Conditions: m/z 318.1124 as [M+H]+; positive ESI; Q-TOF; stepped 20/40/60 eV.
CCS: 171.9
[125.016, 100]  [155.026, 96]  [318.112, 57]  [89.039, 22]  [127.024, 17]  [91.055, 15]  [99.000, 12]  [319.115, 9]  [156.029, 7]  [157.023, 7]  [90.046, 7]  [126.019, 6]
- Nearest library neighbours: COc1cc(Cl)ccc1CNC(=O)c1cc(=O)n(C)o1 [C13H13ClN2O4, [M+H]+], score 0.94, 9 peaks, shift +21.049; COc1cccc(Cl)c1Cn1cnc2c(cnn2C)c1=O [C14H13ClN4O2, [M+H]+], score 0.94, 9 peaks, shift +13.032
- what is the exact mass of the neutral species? 317.1043
- Formulas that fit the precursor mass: C15H16ClN5O (+2.5 ppm), C9H18ClF2N5O3 (-4.7 ppm), C10H16FN7O2S (-6.0 ppm); 55 CHNOPSFCl formulas within 10 ppm
- Anyone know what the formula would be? C15H16ClN5O
- Substructure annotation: methoxy; benzene ring; imidazole; pyrimidine; aryl chloride
- Enter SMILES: CCn1cnc2c(NCc3cccc(Cl)c3OC)ncnc21
